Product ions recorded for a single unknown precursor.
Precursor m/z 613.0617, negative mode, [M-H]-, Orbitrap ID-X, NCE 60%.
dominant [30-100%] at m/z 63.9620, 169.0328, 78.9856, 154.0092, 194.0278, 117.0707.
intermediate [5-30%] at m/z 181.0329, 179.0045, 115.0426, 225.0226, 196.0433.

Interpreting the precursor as [M-H]- gives M = 613.0617 + 1.0073, i.e. 614.0690 Da.
Tolerance 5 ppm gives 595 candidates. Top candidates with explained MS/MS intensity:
C25H19FN6O8S2 0.0 ppm, 100%
C23H22N2O16S 0.0 ppm, 100%
C21H15F5N10O3S2 -0.1 ppm, 100%
C29H14N10O3S2 -0.3 ppm, 100%
C29H24Cl2N2O7S +1.4 ppm, 100%
Equal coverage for C29H24Cl2N2O7S and C23H22N2O16S in the MS/MS; the formula we report is C29H24Cl2N2O7S (+1.4 ppm, RDBE 18).
Product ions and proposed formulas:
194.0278 C9H8NO2S-, loss of C20H15Cl2NO5
181.0329 C9H9O2S-, loss of C20H14Cl2N2O5
169.0328 C8H9O2S-, loss of C21H14Cl2N2O5
78.9856 CH3O2S-, loss of C28H20Cl2N2O5
63.9620 O2S-, loss of C29H23Cl2N2O5
Compound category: Carboxylic acids and derivatives / Amino acids, peptides, and analogues
Pretty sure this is Lifitegrast, C29H24Cl2N2O7S, SMILES CS(=O)(=O)c1cccc(CC(NC(=O)c2c(Cl)cc3c(c2Cl)CCN(C(=O)c2ccc4ccoc4c2)C3)C(=O)O)c1.
